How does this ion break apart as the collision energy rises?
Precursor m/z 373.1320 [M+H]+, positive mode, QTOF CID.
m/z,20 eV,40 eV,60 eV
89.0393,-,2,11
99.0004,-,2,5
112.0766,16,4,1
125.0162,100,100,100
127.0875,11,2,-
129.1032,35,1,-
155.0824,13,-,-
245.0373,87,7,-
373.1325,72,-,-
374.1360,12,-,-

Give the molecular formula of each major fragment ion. 245.0373 C14H10ClO2+, 155.0824 C7H11N2O2+, 129.1032 C6H13N2O+, 127.0875 C6H11N2O+, 125.0162 C7H6Cl+, 112.0766 C6H10NO+, 89.0393 C7H5+. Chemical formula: C20H21ClN2O3. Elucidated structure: NC(=O)C1CCN(C(=O)c2ccccc2OCc2ccccc2Cl)CC1.
